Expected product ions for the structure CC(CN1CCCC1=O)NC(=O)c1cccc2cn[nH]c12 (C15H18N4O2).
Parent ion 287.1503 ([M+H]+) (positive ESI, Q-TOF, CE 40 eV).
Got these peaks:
abundant, above 30% of base peak: 145.0399 [C8H5N2O+] | less abundant, 5-30%: 90.0342 [C6H4N+], 117.0451 [C7H5N2+], 126.0919 [C7H12NO+] | low abundance, below 5%: 125.1076 [C7H13N2+], 144.0561 [C8H6N3+]
